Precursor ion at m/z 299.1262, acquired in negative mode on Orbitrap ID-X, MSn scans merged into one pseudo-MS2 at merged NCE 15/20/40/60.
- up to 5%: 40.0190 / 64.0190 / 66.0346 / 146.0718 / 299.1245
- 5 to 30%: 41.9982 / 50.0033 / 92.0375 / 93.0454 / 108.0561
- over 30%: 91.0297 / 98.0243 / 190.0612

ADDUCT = [M-H]-
FORMULA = C14H16N6O2
DIAGNOSTIC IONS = 41.9982 = cyanate
SMILES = O=C(CCC(=O)NN=Cc1ccc[nH]1)NN=Cc1ccc[nH]1
NAME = N'1,N'4-bis(1H-pyrrol-2-ylmethylene)succinohydrazide
